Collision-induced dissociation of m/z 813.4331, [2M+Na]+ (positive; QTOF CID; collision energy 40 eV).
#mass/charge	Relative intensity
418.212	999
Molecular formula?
C23H29N3O3
